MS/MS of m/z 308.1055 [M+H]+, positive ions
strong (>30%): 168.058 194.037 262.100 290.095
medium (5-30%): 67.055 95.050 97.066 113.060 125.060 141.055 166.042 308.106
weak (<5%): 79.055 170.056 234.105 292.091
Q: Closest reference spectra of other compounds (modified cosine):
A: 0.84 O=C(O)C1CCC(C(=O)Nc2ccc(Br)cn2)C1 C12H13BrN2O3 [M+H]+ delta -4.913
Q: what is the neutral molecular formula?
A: C16H18ClNO3
Q: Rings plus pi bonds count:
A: 8
Q: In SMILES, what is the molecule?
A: O=C(O)C1(C(=O)N2CCc3ccc(Cl)cc3C2)CCCC1
Q: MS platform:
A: Bruker timsTOF Pro 2
Q: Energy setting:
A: 20 eV
Q: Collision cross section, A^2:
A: 170.0
